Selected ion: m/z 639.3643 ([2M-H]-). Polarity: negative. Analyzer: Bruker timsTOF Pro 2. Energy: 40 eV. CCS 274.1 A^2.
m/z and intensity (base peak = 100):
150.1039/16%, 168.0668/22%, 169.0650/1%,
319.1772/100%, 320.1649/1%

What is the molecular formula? C16H24N4O3. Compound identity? 4-{[(2-tert-butylpyrimidin-5-yl)carbamoyl]amino}cyclohexane-1-carboxylic acid. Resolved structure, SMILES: C1CC(C(=O)O)CCC1NC(=O)Nc1cnc(C(C)(C)C)nc1.
